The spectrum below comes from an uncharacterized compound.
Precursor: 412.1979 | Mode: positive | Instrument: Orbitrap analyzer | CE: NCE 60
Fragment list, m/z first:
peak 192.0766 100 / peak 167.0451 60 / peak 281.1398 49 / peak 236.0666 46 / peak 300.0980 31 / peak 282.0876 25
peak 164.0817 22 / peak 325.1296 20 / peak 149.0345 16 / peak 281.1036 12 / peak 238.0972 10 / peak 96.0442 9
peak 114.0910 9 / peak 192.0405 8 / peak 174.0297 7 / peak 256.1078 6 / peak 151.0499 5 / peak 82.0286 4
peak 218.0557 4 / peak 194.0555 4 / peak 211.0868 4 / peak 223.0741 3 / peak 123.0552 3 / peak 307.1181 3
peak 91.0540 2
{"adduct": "[M+H]+", "neutral_losses": "C4H9NO (morpholine) to 325.1296", "formula": "C21H25N5O4", "smiles": "Cc1ccc(-n2c(=O)[nH]c3c(C(=O)NCCN4CCOCC4)cn(C)c3c2=O)cc1"}
